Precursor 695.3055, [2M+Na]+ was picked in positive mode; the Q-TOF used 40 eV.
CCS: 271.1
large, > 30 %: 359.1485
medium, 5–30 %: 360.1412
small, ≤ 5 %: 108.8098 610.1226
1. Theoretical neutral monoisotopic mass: 336.1586
2. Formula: C19H20N4O2
3. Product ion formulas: 359.1485 C19H20N4NaO2+
